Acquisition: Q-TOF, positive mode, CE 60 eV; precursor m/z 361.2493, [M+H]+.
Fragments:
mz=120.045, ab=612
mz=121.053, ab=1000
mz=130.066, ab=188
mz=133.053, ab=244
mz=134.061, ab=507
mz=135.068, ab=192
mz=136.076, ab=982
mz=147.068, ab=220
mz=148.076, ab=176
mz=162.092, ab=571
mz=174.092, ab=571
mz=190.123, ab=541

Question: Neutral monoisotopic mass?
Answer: 360.2413
Question: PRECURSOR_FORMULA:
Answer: C21H33N2O3+
Question: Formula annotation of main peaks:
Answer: 174.092 C11H12NO+, 162.092 C10H12NO+, 136.076 C8H10NO+, 121.053 C7H7NO+, 120.045 C7H6NO+
Question: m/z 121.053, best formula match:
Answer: C7H7NO+
Question: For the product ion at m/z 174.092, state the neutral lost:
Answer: C10H21NO2
Question: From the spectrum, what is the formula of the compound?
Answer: C21H32N2O3
Question: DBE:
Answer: 7
Question: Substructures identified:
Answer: amide; methoxy; aniline nitrogen; benzene ring; piperidine
Question: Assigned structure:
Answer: COc1ccccc1N1CCC(NC(=O)COC2CCC(C)CC2)CC1
